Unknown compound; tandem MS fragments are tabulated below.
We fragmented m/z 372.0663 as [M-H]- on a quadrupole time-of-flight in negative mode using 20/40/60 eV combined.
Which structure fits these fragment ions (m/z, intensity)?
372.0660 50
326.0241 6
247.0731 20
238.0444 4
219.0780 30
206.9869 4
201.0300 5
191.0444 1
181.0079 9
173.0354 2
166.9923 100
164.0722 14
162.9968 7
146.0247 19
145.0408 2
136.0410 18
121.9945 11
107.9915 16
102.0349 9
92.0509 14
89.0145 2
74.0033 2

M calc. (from [M-H]-): 372.0663 + 1.0073 = 373.0736 Da
Of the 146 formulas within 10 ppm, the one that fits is C17H15N3O5S (+0.9 ppm, RDBE 12).
Diagnostic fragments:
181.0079 C7H5N2O2S-, loss of C10H9NO3
166.9923 C6H3N2O2S-, loss of C11H11NO3
164.0722 C9H10NO2-, loss of C8H4N2O3S
146.0247 C8H4NO2-, loss of C9H10N2O3S
136.0410 C7H6NO2-, loss of C10H8N2O3S
121.9945 C5H2N2S-, loss of C12H12NO5
92.0509 C6H6N-, loss of C11H8N2O5S
Compound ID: ethyl 2-{2-[5-oxo-3-(thiophen-2-yl)-4,5-dihydro-1,2,4-oxadiazol-4-yl]acetamido}benzoate; molecular formula C17H15N3O5S; SMILES CCOC(=O)c1ccccc1NC(=O)Cn1c(-c2cccs2)noc1=O
Alternative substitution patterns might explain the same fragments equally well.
